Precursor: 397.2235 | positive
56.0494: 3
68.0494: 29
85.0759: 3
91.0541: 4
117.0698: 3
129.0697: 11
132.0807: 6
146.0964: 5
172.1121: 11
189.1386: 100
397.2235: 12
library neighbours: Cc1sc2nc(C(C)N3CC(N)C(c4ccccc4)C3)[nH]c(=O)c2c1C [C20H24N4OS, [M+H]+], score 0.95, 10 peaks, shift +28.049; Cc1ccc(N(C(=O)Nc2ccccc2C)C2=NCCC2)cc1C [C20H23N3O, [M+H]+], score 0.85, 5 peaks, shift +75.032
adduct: [M+H]+
candidate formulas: C22H28N4O3 (+0.2 ppm), C19H34F2O4S (+4.1 ppm), C12H29FN10O2S (-4.4 ppm); 32 CHNOPSFCl formulas within 5 ppm
formula: C22H28N4O3
smiles: CC(C(=O)N1CCN(C(=O)c2ccco2)CC1)N1CC(N)C(c2ccccc2)C1
instrument: Orbitrap ID-X
collision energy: stepped or merged NCE 20/30/60
